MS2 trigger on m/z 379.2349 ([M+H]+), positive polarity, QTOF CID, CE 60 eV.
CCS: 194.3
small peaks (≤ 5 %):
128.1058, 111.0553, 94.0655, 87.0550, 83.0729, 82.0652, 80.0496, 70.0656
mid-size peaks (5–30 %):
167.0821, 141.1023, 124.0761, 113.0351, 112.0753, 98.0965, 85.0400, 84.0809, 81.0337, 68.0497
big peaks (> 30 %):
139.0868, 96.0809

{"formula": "C19H30N4O4", "smiles": "CC1CN(CC2CCCN2CC(=O)NC(=O)NCc2ccco2)CC(C)O1"}
